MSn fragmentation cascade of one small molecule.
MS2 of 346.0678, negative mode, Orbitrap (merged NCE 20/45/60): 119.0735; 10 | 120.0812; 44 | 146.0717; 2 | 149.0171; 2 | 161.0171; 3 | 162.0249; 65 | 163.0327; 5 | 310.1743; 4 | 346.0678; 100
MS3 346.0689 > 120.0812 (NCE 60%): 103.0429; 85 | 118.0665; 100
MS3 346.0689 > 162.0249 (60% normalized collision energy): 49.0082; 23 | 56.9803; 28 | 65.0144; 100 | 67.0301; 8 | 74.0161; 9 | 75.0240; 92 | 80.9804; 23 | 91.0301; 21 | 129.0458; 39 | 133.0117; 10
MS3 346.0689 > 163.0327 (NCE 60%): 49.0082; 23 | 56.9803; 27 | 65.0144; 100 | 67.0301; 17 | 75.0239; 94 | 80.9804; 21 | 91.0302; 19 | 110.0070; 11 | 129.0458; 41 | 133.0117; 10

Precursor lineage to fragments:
C16H16N3O2S2- -(C8H6N2O2S2)-> C8H10N-
C16H16N3O2S2- -(C8H10NO2S)-> C8H6N2S-
C16H16N3O2S2- -(C8H9NO2S)-> C8H7N2S-
Question: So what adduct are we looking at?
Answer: [M-H]-
Question: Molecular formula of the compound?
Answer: C16H17N3O2S2
Question: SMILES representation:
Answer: CCc1ccc(NS(=O)(=O)c2cc(-c3ccn[nH]3)sc2C)cc1
